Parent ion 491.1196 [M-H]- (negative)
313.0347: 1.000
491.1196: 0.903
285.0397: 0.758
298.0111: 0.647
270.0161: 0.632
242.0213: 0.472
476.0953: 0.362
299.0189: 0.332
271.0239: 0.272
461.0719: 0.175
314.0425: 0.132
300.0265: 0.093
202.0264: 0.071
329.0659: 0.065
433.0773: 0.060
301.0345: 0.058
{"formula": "C23H24O12", "neutral_losses": "CH3 (a methyl radical) to 476.0953, C6H10O5 (an anhydrohexose) to 329.0659", "class": "Benzenoids > Anthracenes", "name": "3-(beta-D-Glucopyranosyloxy)-1,7-dihydroxy-2,8-dimethoxy-6-methyl-9,10-anthracenedione", "smiles": "COc1c(OC2OC(CO)C(O)C(O)C2O)cc2c(c1O)C(=O)c1c(cc(C)c(O)c1OC)C2=O", "instrument": "Orbitrap ID-X", "collision_energy": "NCE 20/45/60 merged"}
